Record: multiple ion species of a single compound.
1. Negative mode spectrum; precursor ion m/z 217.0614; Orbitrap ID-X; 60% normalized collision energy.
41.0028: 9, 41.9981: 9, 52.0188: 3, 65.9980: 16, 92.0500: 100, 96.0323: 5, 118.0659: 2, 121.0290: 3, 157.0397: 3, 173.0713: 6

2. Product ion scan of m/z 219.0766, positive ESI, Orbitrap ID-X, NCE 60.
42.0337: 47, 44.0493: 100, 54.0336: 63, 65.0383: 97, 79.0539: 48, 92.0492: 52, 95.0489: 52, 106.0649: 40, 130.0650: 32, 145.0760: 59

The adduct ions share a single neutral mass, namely 218.0687 from 217.0614 as [M-H]-; 218.0693 from 219.0766 as [M+H]+.
Q: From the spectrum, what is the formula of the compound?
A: C11H10N2O3
Q: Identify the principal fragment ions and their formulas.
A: from the [M-H]- precursor, 173.0713 C10H9N2O-; 92.0500 C6H6N-; 65.9980 C3NO-; 41.9981 CNO-; 41.0028 C2HO-
Q: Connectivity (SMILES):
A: CC1=NN(c2ccc(C(=O)O)cc2)C(=O)C1
